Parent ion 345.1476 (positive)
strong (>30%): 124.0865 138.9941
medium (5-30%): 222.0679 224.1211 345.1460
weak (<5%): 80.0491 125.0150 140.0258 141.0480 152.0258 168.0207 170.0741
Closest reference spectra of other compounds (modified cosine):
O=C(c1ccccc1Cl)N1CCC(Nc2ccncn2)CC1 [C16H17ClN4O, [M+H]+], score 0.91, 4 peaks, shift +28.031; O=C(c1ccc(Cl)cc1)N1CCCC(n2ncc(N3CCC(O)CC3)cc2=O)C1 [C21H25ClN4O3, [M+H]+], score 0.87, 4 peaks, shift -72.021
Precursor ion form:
[M+H]+
What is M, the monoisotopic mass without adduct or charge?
344.1404
Determine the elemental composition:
C18H21ClN4O
Unsaturation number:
10
Top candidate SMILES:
Cc1cc(N(C)C2CCN(C(=O)c3cccc(Cl)c3)CC2)ncn1
Instrument:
Orbitrap ID-X
Energy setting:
NCE 45
